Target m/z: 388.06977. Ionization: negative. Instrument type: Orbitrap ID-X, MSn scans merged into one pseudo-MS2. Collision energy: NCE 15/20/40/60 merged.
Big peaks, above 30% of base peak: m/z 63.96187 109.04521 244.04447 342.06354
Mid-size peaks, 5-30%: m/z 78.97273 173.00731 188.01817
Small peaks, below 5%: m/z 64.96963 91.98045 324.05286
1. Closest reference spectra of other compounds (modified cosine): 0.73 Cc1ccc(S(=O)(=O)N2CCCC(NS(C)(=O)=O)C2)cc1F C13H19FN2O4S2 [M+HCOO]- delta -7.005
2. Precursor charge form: [M+HCOO]-
3. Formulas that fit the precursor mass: C15H18FNO3S2 (+1.0 ppm), C10H13F4N5O2S (-3.0 ppm), C10H19ClF4NO3P (-3.4 ppm), C11H19Cl2N3O5 (+4.1 ppm), C10H19ClN3O6P (+4.6 ppm); 47 CHNOPSFCl formulas within 5 ppm
4. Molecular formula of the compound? C15H18FNO3S2
5. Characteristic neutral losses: CH2O2 (formic acid from the adduct) to 342.06354
6. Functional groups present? alcohol; sulfonamide; benzene ring; thiophene; aryl fluoride
7. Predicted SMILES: CC(O)(CNS(=O)(=O)Cc1cccc(F)c1)Cc1ccsc1
